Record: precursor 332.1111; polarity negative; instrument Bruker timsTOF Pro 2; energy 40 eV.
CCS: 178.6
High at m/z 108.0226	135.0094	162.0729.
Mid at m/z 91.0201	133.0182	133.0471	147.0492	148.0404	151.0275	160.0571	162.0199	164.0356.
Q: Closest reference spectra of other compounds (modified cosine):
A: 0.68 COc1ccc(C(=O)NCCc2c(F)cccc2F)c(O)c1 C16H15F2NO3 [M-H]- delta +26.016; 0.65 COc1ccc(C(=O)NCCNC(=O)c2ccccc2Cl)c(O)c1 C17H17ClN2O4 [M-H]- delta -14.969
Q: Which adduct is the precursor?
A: [M-H]-
Q: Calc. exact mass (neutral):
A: 333.1176
Q: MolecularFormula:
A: C18H17F2NO3
Q: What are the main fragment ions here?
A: 164.0356 C8H6NO3-; 162.0729 C10H9FN-; 162.0199 C8H4NO3-; 147.0492 C9H6FN-; 135.0094 C7H3O3-
Q: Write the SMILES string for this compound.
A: C1CC1(CNC(=O)c1ccc(OC)cc1O)c1ccc(F)cc1F
